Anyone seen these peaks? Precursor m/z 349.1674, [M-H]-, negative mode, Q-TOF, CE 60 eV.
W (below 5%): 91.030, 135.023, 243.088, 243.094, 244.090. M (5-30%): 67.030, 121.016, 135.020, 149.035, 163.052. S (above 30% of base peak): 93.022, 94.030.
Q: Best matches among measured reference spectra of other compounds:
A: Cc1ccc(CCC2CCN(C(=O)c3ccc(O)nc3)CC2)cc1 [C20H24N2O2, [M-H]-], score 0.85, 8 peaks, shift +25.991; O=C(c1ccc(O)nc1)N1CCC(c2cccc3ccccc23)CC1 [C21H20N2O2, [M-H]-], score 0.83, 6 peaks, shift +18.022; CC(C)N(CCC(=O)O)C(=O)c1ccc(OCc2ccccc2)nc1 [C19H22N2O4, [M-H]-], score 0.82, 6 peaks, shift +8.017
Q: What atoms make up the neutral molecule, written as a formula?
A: C20H22N4O2
Q: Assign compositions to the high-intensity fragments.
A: 163.052 C8H7N2O2-, 94.030 C5H4NO-, 67.030 C3H3N2-
Q: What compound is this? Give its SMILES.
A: CC(Oc1ccc(C(=O)NCCCn2cccn2)cn1)c1ccccc1
Q: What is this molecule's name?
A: 6-(1-phenylethoxy)-N-[3-(1H-pyrazol-1-yl)propyl]pyridine-3-carboxamide
